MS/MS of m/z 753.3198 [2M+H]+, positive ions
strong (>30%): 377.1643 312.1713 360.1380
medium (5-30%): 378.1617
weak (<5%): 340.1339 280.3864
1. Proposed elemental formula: C18H24N4O3S
2. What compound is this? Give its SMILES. N1(Cc2noc3c2CCCC3)CCN(c2ccc(S(N)(=O)=O)cc2)CC1
3. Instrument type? Bruker timsTOF Pro 2
4. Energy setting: 40 eV
5. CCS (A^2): 237.9
